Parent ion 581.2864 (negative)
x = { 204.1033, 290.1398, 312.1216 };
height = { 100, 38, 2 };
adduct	[2M-H]-
formula	C16H21NO4
smiles	O=C(O)CCCOc1ccc(NC(=O)C2CCCC2)cc1
name	4-(4-cyclopentaneamidophenoxy)butanoic acid
instrument	Bruker timsTOF Pro 2
collision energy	20 eV
ccs	242.6
